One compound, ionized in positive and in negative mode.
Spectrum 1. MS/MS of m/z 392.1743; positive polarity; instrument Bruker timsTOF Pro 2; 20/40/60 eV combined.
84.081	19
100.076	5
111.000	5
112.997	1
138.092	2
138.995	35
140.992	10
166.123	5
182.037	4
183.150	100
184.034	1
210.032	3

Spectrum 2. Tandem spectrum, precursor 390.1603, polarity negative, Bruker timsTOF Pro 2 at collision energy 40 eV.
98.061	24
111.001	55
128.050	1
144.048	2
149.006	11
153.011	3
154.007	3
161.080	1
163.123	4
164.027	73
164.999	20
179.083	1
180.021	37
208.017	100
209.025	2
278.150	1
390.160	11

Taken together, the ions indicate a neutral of 391.1670 from 392.1743 as [M+H]+, 391.1676 from 390.1603 as [M-H]-.
FORMULA: C20H26ClN3O3
FRAGMENTS: from the [M-H]- precursor, 208.017 C10H7ClNO2-; 164.999 C8H4ClNO-; 164.027 C9H7ClN-; 111.001 C6H4Cl-; 98.061 C5H8NO-
SMILES: CC(NC(=O)c1ccc(Cl)cc1)C(=O)N1CCC(N2CCCCC2=O)CC1
NAME: 4-chloro-N-(1-oxo-1-{2-oxo-[1,4'-bipiperidin]-1'-yl}propan-2-yl)benzamide
